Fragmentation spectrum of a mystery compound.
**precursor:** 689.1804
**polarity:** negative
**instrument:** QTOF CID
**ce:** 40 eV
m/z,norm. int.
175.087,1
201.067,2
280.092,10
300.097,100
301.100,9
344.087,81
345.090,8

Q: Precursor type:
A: [2M-H]-
Q: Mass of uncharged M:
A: 345.0936
Q: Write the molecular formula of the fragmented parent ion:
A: C28H27F6N6O8-
Q: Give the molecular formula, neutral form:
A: C14H14F3N3O4
Q: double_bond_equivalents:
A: 8
Q: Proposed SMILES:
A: O=C(NCC(F)(F)F)C1CCCN1C(=O)c1ccc(C(=O)O)cn1
Q: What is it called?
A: 6-{2-[(2,2,2-trifluoroethyl)carbamoyl]pyrrolidine-1-carbonyl}pyridine-3-carboxylic acid
